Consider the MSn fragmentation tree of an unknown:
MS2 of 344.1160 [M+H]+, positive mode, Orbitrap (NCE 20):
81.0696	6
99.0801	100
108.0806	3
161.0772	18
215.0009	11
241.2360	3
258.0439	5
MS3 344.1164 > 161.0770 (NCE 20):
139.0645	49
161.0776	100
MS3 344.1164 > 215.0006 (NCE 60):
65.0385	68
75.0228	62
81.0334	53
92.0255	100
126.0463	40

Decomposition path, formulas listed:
C15H22NO6S+ -(C7H15NO)-> C8H7O5S+
FORMULA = C15H21NO6S
SMILES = CN(CC1CCOCC1)S(=O)(=O)c1ccc(OCC(=O)O)cc1
